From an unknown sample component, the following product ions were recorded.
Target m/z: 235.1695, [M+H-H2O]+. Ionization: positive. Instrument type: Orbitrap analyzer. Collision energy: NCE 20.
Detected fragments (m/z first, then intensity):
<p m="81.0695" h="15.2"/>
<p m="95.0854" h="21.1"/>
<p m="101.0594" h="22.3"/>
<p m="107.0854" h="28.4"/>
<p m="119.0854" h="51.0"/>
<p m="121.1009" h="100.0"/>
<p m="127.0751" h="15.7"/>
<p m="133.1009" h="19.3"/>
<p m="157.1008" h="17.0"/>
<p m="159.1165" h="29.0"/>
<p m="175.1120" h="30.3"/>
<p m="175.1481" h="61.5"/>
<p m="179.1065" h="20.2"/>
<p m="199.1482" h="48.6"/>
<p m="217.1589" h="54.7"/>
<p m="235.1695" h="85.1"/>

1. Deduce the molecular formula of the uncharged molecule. C15H24O3
2. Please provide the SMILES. C=C(C=CC(CCC(=O)O)C(C)C)CCC(C)=O
